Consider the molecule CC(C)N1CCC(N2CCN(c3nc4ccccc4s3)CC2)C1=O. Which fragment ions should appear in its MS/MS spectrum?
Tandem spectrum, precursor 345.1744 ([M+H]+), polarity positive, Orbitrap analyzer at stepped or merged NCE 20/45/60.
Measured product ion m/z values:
No.	ProductMz	Int.
1	345.174	999
2	177.048	352
3	72.081	239
4	246.106	207
5	203.064	69
6	96.080	68
7	70.065	64
8	169.133	54
9	146.071	51
10	150.037	38
11	188.118	36
12	136.021	34
